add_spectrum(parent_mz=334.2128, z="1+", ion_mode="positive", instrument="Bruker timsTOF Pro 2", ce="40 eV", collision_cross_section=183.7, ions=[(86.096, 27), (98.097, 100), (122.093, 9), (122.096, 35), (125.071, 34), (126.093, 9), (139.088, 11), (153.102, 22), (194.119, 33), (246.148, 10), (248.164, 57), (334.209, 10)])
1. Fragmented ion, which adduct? [M+H]+
2. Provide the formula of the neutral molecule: C18H27N3O3
3. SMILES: Cc1ccccc1OCC(O)CN1CCC(N2CCNC2=O)CC1
